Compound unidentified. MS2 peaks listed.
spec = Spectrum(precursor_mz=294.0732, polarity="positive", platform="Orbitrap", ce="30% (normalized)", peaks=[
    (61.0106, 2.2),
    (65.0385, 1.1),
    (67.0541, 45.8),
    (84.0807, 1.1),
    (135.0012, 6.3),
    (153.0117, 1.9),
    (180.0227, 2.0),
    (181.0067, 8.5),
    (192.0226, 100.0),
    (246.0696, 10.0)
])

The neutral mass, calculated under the [M+H]+ assumption, is 294.0732 - 1.0073 = 293.0659 Da.
26 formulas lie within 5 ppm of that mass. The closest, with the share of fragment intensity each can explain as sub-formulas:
C7H14F3N3O4S +0.7 ppm, 94%
C13H15N3OS2 +0.9 ppm, 95%
C12H17ClFNO2S +2.3 ppm, 95%
C11H17FNO3PS +2.9 ppm, 95%
C10H8FN7O3 -4.6 ppm, 82%
Coverage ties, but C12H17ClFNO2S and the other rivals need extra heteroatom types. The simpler C13H15N3OS2 is right (+0.9 ppm; RDBE 8).
Fragment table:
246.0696 C12H12N3OS+, loss of methanethiol (CH4S)
192.0226 C8H6N3OS+, loss of C5H10S
135.0012 C6H3N2S+, loss of C7H13NOS
67.0541 C5H7+, loss of C8H9N3OS2
The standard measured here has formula C13H15N3OS2 and structure CSCC1CCCN1C(=O)c1ncnc2sccc12.
